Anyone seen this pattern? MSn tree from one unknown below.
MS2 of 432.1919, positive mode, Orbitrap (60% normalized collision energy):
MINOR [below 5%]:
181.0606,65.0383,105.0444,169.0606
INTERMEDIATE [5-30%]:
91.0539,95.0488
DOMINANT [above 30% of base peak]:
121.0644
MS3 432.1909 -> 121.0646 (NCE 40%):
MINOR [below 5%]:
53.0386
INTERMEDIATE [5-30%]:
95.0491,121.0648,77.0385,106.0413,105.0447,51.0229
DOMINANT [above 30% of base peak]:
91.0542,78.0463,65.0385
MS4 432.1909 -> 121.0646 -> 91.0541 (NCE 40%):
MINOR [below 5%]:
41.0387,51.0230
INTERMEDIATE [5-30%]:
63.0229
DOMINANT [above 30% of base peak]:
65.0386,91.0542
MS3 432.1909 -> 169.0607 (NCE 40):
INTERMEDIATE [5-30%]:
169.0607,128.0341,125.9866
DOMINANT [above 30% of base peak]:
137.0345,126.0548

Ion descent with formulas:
C25H26N3O4+ -(C17H17N3O3)-> C8H9O+ -(CH2O)-> C7H7+
C25H26N3O4+ -(C18H17NO)-> C7H9N2O3+
1. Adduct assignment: [M+H]+
2. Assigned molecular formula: C25H25N3O4
3. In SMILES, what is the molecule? COc1cccc(COc2cn(C)c(C(=O)NCCc3c[nH]c4ccccc34)cc2=O)c1
